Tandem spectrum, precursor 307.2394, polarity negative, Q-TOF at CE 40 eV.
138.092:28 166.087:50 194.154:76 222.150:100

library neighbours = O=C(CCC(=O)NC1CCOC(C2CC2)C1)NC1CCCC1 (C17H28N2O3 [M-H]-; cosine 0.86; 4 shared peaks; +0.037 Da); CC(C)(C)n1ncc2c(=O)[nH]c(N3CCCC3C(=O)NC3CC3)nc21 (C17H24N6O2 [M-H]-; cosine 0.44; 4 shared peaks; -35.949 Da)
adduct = [M-H]-
candidate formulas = C18H32N2O2 (+1.0 ppm), C11H29FN8O (+6.0 ppm), C14H28N8 (+9.7 ppm); 7 CHNOPSFCl formulas within 10 ppm
formula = C18H32N2O2
smiles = O=C(CCC(=O)NC1CCCC1)NCCCC1CCCCC1
name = N'-(3-cyclohexylpropyl)-N-cyclopentylbutanediamide
